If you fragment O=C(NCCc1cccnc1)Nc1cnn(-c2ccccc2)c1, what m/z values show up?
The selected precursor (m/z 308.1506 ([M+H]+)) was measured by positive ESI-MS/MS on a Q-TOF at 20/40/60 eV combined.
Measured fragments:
{"mz": [93.0577,106.0656,116.0499,143.0610,149.0718,160.0877,186.0673,308.1519], "intensity": [169,899,78,93,467,402,220,1000]}
Collision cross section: 182.8
